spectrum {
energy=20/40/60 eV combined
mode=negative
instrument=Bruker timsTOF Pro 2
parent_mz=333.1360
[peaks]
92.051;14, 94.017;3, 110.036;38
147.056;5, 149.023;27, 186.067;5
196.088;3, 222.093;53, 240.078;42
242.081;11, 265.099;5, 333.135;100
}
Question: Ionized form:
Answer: [M-H]-
Question: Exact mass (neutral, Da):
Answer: 334.1430
Question: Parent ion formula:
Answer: C19H17N4O2-
Question: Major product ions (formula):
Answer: 240.078 C13H10N3O2-, 222.093 C15H12NO-, 149.023 C6H3N3O2-, 110.036 C4H4N3O-, 92.051 C6H6N-
Question: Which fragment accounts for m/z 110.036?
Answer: C4H4N3O-
Question: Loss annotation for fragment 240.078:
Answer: C6H7N
Question: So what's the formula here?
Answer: C19H18N4O2
Question: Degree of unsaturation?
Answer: 13
Question: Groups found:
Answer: amide; benzene ring; pyrazole
Question: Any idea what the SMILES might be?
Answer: O=C(NC(Cc1ccccc1)C(=O)Nc1ccccc1)c1cc[nH]n1
